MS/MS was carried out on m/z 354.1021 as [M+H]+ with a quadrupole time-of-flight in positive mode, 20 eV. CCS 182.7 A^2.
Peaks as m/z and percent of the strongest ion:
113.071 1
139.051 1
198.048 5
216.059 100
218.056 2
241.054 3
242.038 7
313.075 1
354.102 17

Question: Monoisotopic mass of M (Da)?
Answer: 353.0942
Question: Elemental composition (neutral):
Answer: C16H17ClFN3O3
Question: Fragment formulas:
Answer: 242.038 C11H10ClFNO2+; 216.059 C10H12ClFNO+; 198.048 C10H10ClFN+
Question: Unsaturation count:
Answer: 9
Question: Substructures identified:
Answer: urea; benzene ring; morpholine; aryl fluoride; aryl chloride
Question: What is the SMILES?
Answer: Cc1cc(CNC(=O)N2CCOC(c3ccc(F)c(Cl)c3)C2)on1
